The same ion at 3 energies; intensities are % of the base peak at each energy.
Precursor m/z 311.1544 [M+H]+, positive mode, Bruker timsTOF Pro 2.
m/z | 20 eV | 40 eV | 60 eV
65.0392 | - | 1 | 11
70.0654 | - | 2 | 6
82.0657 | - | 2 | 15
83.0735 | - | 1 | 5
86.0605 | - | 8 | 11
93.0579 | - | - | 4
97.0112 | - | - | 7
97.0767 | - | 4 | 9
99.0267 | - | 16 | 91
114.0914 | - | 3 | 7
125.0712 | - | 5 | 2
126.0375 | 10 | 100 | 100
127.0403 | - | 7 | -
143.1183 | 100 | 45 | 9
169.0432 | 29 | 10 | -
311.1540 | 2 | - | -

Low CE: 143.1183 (C7H15N2O+) most intense. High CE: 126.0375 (C6H8NS+) most intense.
Label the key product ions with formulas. 169.0432 C7H9N2OS+, 143.1183 C7H15N2O+, 126.0375 C6H8NS+, 86.0605 C4H8NO+, 82.0657 C5H8N+, 65.0392 C5H5+
Write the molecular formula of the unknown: C14H22N4O2S
Structure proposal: CCc1cnc(CNC(=O)N2CC3OCCN(C)C3C2)s1
What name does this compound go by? (4aS,7aR)-N-[(5-ethyl-1,3-thiazol-2-yl)methyl]-4-methyl-octahydropyrrolo[3,4-b][1,4]oxazine-6-carboxamide
